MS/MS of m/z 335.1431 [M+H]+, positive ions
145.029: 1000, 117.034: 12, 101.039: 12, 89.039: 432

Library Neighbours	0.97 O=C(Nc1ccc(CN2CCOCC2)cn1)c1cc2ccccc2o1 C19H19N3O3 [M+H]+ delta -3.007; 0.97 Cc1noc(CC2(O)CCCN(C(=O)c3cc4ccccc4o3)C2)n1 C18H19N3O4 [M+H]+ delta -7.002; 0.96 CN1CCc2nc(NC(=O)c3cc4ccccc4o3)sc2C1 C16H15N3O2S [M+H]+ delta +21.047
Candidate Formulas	C17H22N2O3S (+2.1 ppm), C12H23ClN6OS (+4.7 ppm), C13H22N2O8 (-5.4 ppm); 63 CHNOPSFCl formulas within 10 ppm
Formula	C17H22N2O3S
Smiles	CC(C)(CNC(=O)c1cc2ccccc2o1)N1CCS(=O)CC1
Instrument	Bruker timsTOF Pro 2
Collision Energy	60 eV
Ccs	181.9
